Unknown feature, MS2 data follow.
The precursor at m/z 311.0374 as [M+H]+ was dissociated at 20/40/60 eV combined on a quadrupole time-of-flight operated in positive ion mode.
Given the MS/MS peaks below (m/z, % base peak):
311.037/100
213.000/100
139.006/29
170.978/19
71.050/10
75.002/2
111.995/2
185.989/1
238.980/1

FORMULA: C12H11ClN4O2S
SMILES: O=C(Nc1nc(-c2ncccc2Cl)ns1)C1CCCO1
